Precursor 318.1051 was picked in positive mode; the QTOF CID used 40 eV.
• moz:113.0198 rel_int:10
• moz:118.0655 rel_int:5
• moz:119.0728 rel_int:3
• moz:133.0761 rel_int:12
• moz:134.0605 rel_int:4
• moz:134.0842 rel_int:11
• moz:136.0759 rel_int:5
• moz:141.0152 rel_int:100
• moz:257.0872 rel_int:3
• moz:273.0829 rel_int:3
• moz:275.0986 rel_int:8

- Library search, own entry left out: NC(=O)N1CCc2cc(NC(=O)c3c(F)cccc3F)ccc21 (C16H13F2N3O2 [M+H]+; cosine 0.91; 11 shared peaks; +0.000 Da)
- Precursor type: [M+H]+
- Which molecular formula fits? C16H13F2N3O2
- Proposed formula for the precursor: C16H14F2N3O2+
- Losses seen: CHNO (isocyanic acid) to 275.0986
- how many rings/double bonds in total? 11
- Groups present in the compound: amide; urea; benzene ring; aryl fluoride
- Candidate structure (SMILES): NC(=O)N1CCc2cc(NC(=O)c3ccc(F)c(F)c3)ccc21
